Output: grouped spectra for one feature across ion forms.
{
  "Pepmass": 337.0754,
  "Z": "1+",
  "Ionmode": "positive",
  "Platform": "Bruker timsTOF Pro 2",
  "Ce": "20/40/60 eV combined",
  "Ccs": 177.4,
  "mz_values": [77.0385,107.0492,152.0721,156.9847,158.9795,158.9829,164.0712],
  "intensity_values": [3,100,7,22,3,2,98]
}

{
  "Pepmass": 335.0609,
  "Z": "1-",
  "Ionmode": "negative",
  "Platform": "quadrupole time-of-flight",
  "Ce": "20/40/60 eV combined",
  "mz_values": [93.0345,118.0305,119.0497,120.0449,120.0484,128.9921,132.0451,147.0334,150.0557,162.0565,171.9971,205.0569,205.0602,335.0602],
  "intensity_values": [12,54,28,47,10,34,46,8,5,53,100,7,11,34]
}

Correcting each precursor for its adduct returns 336.0681 from 337.0754 as [M+H]+, 336.0682 from 335.0609 as [M-H]-.
1. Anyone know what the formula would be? C16H14ClFN2O3
2. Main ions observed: from the [M+H]+ precursor, 164.0712 C9H10NO2+, 156.9847 C7H3ClFO+, 107.0492 C7H7O+, 77.0385 C6H5+
3. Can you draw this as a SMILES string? NC(=O)COc1ccc(CNC(=O)c2cccc(F)c2Cl)cc1
